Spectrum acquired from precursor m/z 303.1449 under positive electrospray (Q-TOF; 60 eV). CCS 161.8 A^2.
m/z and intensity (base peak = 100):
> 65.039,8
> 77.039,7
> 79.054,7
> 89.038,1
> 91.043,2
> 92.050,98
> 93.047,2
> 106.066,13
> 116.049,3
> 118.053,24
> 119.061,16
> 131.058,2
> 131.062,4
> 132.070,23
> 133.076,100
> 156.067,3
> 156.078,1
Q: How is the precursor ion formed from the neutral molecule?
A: [M+H]+
Q: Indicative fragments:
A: 77.039 = phenyl
Q: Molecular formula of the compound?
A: C15H18N4O3
Q: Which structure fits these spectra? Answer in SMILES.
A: COCc1noc(CN2CC(C)C(=O)Nc3ccccc32)n1
Q: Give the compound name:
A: 5-{[3-(methoxymethyl)-1,2,4-oxadiazol-5-yl]methyl}-3-methyl-2,3,4,5-tetrahydro-1H-1,5-benzodiazepin-2-one
